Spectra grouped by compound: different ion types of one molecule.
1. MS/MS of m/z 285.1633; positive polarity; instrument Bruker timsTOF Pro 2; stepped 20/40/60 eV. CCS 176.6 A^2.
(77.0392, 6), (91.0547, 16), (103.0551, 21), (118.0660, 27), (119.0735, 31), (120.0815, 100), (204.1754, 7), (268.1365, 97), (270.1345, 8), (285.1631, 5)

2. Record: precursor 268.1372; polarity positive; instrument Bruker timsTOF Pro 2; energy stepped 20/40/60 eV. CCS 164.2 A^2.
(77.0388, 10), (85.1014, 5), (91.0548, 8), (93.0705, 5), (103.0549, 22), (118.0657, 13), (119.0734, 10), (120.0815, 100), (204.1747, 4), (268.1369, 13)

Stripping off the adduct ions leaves 284.1560 from 285.1633 as [M+H]+; 284.1565 from 268.1372 as [M+H-NH3]+.
1. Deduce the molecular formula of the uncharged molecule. C14H24N2O2S
2. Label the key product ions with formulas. from the [M+H]+ precursor, 268.1365 C14H22NO2S+, 120.0815 C8H10N+, 119.0735 C8H9N+, 118.0660 C8H8N+, 103.0551 C8H7+
3. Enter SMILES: CC(C)(C)CCS(=O)(=O)NCC(N)c1ccccc1
4. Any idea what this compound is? N-(2-amino-2-phenylethyl)-3,3-dimethylbutane-1-sulfonamide
